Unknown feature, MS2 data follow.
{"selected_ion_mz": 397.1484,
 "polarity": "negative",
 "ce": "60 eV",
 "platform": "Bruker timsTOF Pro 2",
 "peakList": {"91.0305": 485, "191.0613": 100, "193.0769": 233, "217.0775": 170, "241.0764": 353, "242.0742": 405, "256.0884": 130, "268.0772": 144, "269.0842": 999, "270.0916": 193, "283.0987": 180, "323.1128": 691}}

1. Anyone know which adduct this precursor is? [M-H]-
2. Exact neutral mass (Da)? 398.1554
3. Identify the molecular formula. C21H20F2N4O2
4. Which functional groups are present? carboxylic acid; tertiary amine; benzene ring; pyridine; pyrazole
5. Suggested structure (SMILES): CCN1CC(=Cc2cn(C)nc2C(F)F)c2nc3ccccc3c(C(=O)O)c2C1
